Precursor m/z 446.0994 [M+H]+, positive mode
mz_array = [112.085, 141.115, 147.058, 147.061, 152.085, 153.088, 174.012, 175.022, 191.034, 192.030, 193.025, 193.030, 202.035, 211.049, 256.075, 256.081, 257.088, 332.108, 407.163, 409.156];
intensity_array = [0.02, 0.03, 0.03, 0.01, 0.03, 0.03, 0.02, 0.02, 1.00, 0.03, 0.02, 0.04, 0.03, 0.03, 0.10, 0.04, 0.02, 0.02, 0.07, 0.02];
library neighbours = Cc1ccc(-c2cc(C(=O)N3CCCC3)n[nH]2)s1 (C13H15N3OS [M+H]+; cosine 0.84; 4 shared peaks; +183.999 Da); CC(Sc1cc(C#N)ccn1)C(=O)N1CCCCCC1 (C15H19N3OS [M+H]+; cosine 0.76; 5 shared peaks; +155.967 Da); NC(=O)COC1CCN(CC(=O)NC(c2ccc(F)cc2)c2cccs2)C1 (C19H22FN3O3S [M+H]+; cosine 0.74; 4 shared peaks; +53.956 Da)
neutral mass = 445.0930
formula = C21H20FN3O3S2
precursor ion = C21H21FN3O3S2+
fragments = 256.075 C10H14N3O3S+, 191.034 C11H8FS+
rdbe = 13
name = N-[(4-fluorophenyl)(thiophen-2-yl)methyl]-2-(5-sulfamoyl-2,3-dihydro-1H-indol-1-yl)acetamide
smiles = NS(=O)(=O)c1ccc2c(c1)CCN2CC(=O)NC(c1ccc(F)cc1)c1cccs1
instrument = Bruker timsTOF Pro 2
collision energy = 40 eV
ccs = 289.8
